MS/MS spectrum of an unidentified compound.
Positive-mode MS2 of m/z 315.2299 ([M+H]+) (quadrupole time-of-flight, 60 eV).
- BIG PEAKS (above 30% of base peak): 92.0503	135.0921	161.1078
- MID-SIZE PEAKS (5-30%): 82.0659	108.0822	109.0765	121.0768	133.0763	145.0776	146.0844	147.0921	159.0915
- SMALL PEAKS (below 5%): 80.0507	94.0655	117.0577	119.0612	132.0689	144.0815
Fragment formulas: 161.1078 C10H13N2+; 135.0921 C8H11N2+; 92.0503 C6H6N+
Determine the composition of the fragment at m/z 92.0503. C6H6N+
Precursor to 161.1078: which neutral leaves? C7H14N4
Q: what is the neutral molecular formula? C17H26N6
Rings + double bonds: 8
Resolved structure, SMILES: CCCn1c(C)nnc1CN1CCN(c2cc(C)ccn2)CC1
